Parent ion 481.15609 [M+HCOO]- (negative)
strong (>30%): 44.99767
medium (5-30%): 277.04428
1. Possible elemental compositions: C17H30Cl2N6OS (0.0 ppm), C20H25FN4O4S (-0.4 ppm), C16H24N10OS2 (+0.7 ppm), C19H29FO8S (+2.7 ppm), C17H32ClF2O6P (-3.3 ppm); 107 CHNOPSFCl formulas within 5 ppm
2. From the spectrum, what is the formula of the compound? C20H25FN4O4S
3. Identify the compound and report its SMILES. CCOC(=O)N1CCN(C(=O)CSc2ncc(CO)n2Cc2ccc(F)cc2)CC1
4. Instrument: Orbitrap ID-X
5. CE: NCE 20%
